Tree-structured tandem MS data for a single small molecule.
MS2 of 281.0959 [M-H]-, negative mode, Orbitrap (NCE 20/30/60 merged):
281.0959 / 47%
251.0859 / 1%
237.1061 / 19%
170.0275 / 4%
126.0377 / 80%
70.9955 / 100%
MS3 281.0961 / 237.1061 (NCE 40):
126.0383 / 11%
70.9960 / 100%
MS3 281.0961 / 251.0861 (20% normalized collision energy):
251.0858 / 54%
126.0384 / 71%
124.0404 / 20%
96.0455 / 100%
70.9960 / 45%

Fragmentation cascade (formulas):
C13H17N2O3S-, minus CO2 gives C12H17N2OS-
C13H17N2O3S-, minus CH2O gives C12H15N2O2S-
{"formula": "C13H18N2O3S", "smiles": "CCc1nc(C)c(C(=O)N2CCC(C)(C(=O)O)C2)s1"}
